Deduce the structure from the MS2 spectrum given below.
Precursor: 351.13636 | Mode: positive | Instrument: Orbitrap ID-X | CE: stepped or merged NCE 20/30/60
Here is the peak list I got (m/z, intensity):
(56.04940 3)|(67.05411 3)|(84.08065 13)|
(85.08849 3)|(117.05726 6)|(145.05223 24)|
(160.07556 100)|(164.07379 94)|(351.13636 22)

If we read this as [M+H]+, the neutral should be 351.13636 - 1.0073 = 350.1291 Da.
Taking C17H22N2O4S from the 44 candidates at 5 ppm (-2.7 ppm error, RDBE 8).
Fragment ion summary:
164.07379 C6H14NO2S+, loss of C11H9NO2
160.07556 C10H10NO+, loss of C7H13NO3S
145.05223 C9H7NO+, loss of C8H16NO3S
117.05726 C8H7N+, loss of C9H16NO4S
84.08065 C5H10N+, loss of C12H13NO4S
67.05411 C5H7+, loss of C12H16N2O4S
Annotated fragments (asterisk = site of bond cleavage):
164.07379 *N1CCC(CS(C)(=O)=O)C1
160.07556 *Cc1c[nH]c2ccc(OC)cc12
145.05223 *c1c[nH]c2ccc(OC)cc12
117.05726 *c1ccc2[nH]cc(*)c2c1
Formula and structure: C17H22N2O4S; COc1ccc2[nH]cc(CC(=O)N3CCC(CS(C)(=O)=O)C3)c2c1
